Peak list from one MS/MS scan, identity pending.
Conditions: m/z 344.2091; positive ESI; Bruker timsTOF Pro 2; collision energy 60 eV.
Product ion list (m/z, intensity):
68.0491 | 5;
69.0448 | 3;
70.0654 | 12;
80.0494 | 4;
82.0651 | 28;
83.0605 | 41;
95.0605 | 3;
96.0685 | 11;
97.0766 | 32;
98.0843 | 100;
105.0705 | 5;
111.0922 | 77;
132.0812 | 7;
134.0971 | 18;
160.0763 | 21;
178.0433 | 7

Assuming [M+H]+, subtracting the adduct gives 344.2091 - 1.0073 = 343.2018 Da for the neutral.
Candidates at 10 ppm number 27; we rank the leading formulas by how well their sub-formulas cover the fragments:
C18H25N5O2 +2.9 ppm, 98%
C13H26ClN9 +5.4 ppm, 98%
C13H23F2N9 -7.6 ppm, 93%
C23H25N3 -8.8 ppm, 93%
Tied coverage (C18H25N5O2 / C13H26ClN9). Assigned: C18H25N5O2 | +2.9 ppm | RDBE 9
Fragment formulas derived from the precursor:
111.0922 C6H11N2+, loss of C12H15N3O2
98.0843 C5H10N2+, loss of C13H16N3O2
97.0766 C5H9N2+, loss of C13H17N3O2
83.0605 C4H7N2+, loss of C14H19N3O2
82.0651 C5H8N+, loss of C13H18N4O2
Result: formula C18H25N5O2, SMILES Cc1cccc(NC(=O)CN2CCN(Cc3nc(C)no3)CC2)c1C
